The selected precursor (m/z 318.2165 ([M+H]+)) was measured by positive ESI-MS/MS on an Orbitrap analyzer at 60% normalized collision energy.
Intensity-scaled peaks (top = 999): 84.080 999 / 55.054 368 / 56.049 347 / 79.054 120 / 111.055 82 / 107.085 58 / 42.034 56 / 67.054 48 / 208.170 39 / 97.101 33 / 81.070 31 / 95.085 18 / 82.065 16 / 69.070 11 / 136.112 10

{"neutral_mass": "317.2103", "formula": "C18H27N3O2", "fragments": "111.055 C5H7N2O+; 107.085 C8H11+; 84.080 C5H10N+; 79.054 C6H7+; 67.054 C5H7+; 56.049 C3H6N+; 55.054 C4H7+; 42.034 C2H4N+", "diagnostic_ions": "84.080 = tetrahydropyridinium (piperidine type)", "smiles": "C(CC(=O)N1CCC(Oc2ccc(C)nn2)CC1)C1CCCC1"}
